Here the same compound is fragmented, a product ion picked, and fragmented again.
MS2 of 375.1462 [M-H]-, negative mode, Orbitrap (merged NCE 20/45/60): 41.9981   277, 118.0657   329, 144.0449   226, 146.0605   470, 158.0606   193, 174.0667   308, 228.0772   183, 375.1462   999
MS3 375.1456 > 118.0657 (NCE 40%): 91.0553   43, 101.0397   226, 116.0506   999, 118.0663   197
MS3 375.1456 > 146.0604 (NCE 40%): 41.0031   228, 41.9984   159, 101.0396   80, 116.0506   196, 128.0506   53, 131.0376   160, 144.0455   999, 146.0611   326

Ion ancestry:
C21H19N4O3- -(C13H11N3O3)-> C8H8N-
C21H19N4O3- -(C12H11N3O2)-> C9H8NO-
1. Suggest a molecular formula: C21H20N4O3
2. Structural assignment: O=C(CCC1Cc2ccccc2NC1=O)Nc1c(-c2ccccc2)[nH][nH]c1=O
3. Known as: 3-(2-oxo-1,2,3,4-tetrahydroquinolin-3-yl)-N-(3-oxo-5-phenyl-2,3-dihydro-1H-pyrazol-4-yl)propanamide
